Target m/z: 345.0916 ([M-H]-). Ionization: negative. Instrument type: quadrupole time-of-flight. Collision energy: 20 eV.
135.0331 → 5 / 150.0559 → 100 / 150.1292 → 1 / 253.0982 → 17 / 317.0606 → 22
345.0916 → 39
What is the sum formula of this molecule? C17H18N2O4S. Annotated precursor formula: C17H17N2O4S-. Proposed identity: methyl 5-[(1-phenylcyclobutyl)sulfamoyl]pyridine-2-carboxylate. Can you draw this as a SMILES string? COC(=O)c1ccc(S(=O)(=O)NC2(c3ccccc3)CCC2)cn1.
